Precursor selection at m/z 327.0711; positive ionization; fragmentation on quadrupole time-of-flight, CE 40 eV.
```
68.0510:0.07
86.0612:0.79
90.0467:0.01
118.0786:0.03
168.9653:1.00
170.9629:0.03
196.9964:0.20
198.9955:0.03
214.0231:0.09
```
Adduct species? [M+H]+
Write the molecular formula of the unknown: C14H19BrN2O2
What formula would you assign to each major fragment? 196.9964 C9H10Br+, 168.9653 C7H6Br+, 86.0612 C4H8NO+
Can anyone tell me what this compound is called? (2R,4S)-N-[1-(2-bromophenyl)propan-2-yl]-4-hydroxypyrrolidine-2-carboxamide
Best-matching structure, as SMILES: C1C(O)CNC1C(=O)NC(C)Cc1ccccc1Br
